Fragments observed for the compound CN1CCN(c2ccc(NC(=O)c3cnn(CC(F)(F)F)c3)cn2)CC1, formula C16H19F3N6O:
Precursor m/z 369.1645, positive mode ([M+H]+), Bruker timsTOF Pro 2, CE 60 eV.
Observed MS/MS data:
177.028 (100, C6H4F3N2O+), 136.088 (78), 162.067 (64, C8H8N3O+), 135.080 (25), 137.071 (19), 108.069 (18), 312.107 (17, C13H13F3N5O+), 119.024 (12, C6H3N2O+)
CCS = 193.0
